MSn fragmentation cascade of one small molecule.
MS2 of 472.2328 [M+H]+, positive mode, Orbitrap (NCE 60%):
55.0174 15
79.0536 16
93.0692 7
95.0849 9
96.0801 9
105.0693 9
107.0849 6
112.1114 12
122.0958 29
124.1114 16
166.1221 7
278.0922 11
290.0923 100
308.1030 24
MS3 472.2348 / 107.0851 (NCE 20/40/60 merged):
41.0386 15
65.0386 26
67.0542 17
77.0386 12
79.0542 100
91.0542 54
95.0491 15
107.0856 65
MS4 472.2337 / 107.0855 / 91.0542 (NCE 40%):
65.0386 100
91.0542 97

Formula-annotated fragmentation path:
C27H30N5O3+, minus C19H19N5O3 gives C8H11+, minus CH4 gives C7H7+
Candidate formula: C27H29N5O3
Write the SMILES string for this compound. C=CC(=O)N1CCC(C2CCNc3c(C(N)=O)c(-c4ccc(Oc5ccccc5)cc4)nn32)CC1
Assigned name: Zanubrutinib
